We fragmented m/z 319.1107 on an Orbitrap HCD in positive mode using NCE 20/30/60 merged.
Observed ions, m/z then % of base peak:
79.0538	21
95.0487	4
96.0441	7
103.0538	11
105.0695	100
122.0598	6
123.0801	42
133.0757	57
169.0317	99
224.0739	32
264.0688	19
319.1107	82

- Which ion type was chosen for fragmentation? [M+H]+
- Determine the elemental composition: C16H18N2O3S
- SMILES: Cc1ccc(S(=O)(=O)N2CC(Oc3cccnc3)C2)cc1C
